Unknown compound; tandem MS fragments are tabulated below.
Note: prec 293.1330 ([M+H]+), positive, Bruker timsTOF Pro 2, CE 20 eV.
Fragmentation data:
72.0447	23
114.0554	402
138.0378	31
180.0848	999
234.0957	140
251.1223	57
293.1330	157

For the [M+H]+ case the neutral comes to 293.1330 - 1.0073 = 292.1257 Da.
Tolerance 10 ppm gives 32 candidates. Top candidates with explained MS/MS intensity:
C12H21FN2O3S +0.1 ppm, 88%
C15H20N2O2S +4.0 ppm, 100%
C8H17FN8OS +9.3 ppm, 76%
The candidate C15H20N2O2S wins on explained fragment intensity; error +4.0 ppm, RDBE 7.
With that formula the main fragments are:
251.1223 C13H19N2OS+, loss of ketene (C2H2O)
234.0957 C13H16NOS+, loss of C2H5NO
180.0848 C10H14NS+, loss of C5H7NO2
138.0378 C7H8NS+, loss of C8H13NO2
114.0554 C5H8NO2+, loss of C10H13NS
In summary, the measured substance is CC(=O)NCCC(=O)N1CCC(C)Sc2ccccc21, of composition C15H20N2O2S.
